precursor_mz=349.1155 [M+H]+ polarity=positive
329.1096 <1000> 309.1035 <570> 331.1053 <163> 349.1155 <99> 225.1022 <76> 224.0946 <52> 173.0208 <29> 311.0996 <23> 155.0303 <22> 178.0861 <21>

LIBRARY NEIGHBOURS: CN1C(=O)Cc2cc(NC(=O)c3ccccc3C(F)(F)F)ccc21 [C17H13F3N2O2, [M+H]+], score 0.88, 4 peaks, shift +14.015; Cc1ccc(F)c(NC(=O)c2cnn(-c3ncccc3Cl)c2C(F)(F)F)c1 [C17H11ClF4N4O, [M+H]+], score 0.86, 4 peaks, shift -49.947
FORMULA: C18H15F3N2O2
SMILES: O=C(Nc1cccc(N2CCCC2=O)c1)c1ccc(C(F)(F)F)cc1
INSTRUMENT: Orbitrap ID-X
COLLISION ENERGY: NCE 30%
